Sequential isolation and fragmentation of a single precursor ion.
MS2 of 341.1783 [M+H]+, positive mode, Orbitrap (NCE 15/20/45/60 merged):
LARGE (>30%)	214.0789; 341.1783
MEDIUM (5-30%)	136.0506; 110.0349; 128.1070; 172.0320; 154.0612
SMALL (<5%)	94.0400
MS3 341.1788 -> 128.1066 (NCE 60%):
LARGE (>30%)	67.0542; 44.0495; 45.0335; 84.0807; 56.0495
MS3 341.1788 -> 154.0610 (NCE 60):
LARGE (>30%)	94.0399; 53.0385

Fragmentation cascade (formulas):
C16H23F2N4O2+ -(C9H9F2N3O)-> C7H14NO+
C16H23F2N4O2+ -(C10H15F2N)-> C6H8N3O2+
{"formula": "C16H22F2N4O2", "smiles": "CC1CC(C(F)F)n2ncc(C(=O)N3CCOC4CCCC43)c2N1"}
